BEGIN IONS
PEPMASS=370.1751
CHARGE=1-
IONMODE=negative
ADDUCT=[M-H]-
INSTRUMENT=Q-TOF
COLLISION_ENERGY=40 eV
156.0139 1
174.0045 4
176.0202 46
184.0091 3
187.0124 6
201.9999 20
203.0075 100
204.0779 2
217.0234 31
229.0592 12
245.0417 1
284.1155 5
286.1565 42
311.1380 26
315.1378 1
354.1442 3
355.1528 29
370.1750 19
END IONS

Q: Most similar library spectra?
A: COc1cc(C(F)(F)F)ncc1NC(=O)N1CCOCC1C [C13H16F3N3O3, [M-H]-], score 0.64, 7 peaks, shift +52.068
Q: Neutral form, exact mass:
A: 371.1821
Q: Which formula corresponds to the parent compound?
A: C18H24F3N3O2
Q: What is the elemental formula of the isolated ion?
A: C18H23F3N3O2-
Q: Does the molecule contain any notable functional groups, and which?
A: methoxy; urea; pyridine; pyrrolidine; trifluoromethyl
Q: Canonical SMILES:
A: COc1ccc(NC(=O)N2CCCC2C2CCCCC2)c(C(F)(F)F)n1
